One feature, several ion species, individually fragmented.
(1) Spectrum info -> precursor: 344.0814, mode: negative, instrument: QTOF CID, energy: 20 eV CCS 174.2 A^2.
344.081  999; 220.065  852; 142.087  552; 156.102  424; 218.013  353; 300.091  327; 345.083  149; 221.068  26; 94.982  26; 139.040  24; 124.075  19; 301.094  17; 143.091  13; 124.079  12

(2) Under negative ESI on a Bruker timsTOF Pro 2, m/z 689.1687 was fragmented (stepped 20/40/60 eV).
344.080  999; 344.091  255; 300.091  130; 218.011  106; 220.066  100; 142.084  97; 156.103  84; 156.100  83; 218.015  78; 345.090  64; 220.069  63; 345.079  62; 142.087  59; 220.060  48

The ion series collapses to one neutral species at 345.0887 from 344.0814 as [M-H]-; 345.0880 from 689.1687 as [2M-H]-.
Best-fit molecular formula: C14H19NO7S. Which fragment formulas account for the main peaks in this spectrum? from the [M-H]- precursor, 300.091 C13H18NO5S-, 220.065 C8H14NO4S-, 218.013 C7H8NO5S-, 142.087 C7H12NO2-. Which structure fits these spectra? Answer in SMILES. COC(=O)c1cc(S(=O)(=O)N2CCC(CC(=O)O)CC2)oc1C. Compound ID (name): 2-(1-{[4-(methoxycarbonyl)-5-methylfuran-2-yl]sulfonyl}piperidin-4-yl)acetic acid.
